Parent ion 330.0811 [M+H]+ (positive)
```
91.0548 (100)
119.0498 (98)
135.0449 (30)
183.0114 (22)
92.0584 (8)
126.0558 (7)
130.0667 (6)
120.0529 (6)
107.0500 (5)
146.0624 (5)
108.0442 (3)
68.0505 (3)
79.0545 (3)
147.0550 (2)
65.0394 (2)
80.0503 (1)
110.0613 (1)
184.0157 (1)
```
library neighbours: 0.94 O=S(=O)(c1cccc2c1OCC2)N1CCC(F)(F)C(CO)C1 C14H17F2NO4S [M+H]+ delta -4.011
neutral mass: 329.0733
candidate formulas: C14H16FNO5S (+1.5 ppm), C15H12FN5OS (-2.5 ppm), C9H12ClN9O3 (-4.1 ppm), C12H15F4NO3S (+9.0 ppm); 71 CHNOPSFCl formulas within 10 ppm
formula: C14H16FNO5S
diagnostic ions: 91.0548 = benzyl/tropylium
rdbe: 7
smiles: O=C(O)C(F)C1CCN(S(=O)(=O)c2cccc3c2OCC3)C1
instrument: Bruker timsTOF Pro 2
collision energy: 40 eV
ccs: 164.3
